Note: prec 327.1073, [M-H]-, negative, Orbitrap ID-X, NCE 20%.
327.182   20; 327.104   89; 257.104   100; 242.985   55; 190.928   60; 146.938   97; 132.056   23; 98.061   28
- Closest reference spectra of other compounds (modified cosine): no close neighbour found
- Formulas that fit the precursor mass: C14H15F3N4O2 (-0.4 ppm), C11H22ClFN4O2S (+3.0 ppm), C9H18F6N4S (-3.2 ppm); 31 CHNOPSFCl formulas within 5 ppm
- Write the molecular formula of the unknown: C14H15F3N4O2
- MS2 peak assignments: 257.104 C13H13N4O2-; 132.056 C7H6N3-; 98.061 C5H8NO-
- Sum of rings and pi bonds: 8
- SMILES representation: O=C(Nc1ccn2ccnc2c1)N1CCC(O)(C(F)(F)F)CC1
